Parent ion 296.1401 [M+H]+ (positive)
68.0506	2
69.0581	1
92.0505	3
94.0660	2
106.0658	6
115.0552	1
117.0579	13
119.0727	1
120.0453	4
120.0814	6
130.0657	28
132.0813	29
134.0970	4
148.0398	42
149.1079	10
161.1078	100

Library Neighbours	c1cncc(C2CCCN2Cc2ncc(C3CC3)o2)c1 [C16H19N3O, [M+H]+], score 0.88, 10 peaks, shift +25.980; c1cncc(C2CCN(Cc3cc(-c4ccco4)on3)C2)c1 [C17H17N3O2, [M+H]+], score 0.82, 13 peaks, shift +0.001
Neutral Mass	295.1321
Formula	C17H17N3O2
Fragments	161.1078 C10H13N2+; 149.1079 C9H13N2+; 148.0398 C8H6NO2+; 132.0813 C9H10N+; 130.0657 C9H8N+; 120.0814 C8H10N+; 117.0579 C8H7N+; 106.0658 C7H8N+
Groups	phenol, tertiary amine, benzene ring, pyridine, pyrrolidine
Smiles	Oc1ccc2nc(CN3CCC(c4cccnc4)C3)oc2c1
Instrument	Bruker timsTOF Pro 2
Collision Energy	40 eV
Ccs	173.6
